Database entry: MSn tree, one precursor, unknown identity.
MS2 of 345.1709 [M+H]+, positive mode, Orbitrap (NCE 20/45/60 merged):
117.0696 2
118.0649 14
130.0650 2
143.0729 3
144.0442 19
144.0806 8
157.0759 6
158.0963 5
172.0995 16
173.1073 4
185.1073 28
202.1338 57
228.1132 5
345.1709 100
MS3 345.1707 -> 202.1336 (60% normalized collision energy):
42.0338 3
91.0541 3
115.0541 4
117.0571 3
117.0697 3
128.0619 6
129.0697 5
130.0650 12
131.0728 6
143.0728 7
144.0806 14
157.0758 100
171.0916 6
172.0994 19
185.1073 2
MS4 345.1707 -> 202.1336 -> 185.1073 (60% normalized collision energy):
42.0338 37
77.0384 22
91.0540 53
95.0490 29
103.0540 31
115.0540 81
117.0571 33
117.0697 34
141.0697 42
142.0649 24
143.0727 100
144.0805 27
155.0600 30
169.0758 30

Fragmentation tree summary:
C21H21N4O+ -(C9H5NO)-> C12H16N3+ -(H3N)-> C12H13N2+
- Neutral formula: C21H20N4O
- Give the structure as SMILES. c1(-c2ccc(CCNC(=O)c3cc4ccccc4[nH]3)cc2)ccnn1C
